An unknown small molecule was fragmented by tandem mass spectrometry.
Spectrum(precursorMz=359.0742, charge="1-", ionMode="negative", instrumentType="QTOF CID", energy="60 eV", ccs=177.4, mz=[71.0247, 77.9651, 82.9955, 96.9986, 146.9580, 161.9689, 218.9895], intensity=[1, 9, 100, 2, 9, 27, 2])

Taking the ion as [M-H]-, the neutral mass is 359.0742 + 1.0073 = 360.0815 Da.
Q: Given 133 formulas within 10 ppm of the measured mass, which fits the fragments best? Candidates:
C14H20N2O5S2 +0.3 ppm, 100%
C13H18FN4O3PS -1.8 ppm, 100%
C14H18ClFN4O2S -2.3 ppm, 98%
C9H21ClN6O3S2 +2.7 ppm, 100%
Parsimony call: C14H20N2O5S2 (+0.3 ppm, RDBE 6) beats C9H21ClN6O3S2, which covers the fragments equally but needs more heteroatom kinds.
Given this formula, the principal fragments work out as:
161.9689 C4H4NO2S2-, loss of C10H15NO3
146.9580 C4H3O2S2-, loss of C10H16N2O3
82.9955 C4H3S-, loss of C10H16N2O5S
77.9651 NO2S-, loss of C14H19NO3S
What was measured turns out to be O=C(O)CC1(NC(=O)CNS(=O)(=O)c2cccs2)CCCCC1, i.e. C14H20N2O5S2.
